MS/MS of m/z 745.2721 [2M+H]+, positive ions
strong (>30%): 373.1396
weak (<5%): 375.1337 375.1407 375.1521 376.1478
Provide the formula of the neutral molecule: C19H20N2O6. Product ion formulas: 373.1396 C19H21N2O6+. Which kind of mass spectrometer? Bruker timsTOF Pro 2. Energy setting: 20 eV. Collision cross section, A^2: 260.3.
